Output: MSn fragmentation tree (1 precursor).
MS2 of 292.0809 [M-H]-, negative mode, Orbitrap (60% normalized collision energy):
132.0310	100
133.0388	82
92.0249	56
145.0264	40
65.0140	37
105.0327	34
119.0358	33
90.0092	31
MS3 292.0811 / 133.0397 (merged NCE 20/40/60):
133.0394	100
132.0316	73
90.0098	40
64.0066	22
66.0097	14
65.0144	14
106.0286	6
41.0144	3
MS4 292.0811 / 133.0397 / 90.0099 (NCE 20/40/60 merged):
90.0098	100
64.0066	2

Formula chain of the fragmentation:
C13H9F3N5-, minus C8H6F3 gives C5H3N5-, minus CH3N2 gives C4N3-
{"formula": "C13H10F3N5", "smiles": "FC(F)(F)c1cccc(CNc2ncnc3[nH]ncc23)c1"}
